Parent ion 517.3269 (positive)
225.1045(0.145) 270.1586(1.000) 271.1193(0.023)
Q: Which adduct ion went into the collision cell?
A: [2M+Na]+
Q: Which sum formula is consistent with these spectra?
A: C14H21N3O
Q: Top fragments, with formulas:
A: 270.1586 C14H21N3NaO+
Q: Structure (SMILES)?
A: CN(C)C1(CNC(=O)c2ccccn2)CCCC1
Q: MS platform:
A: Bruker timsTOF Pro 2
Q: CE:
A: 40 eV
Q: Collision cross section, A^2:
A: 243.5
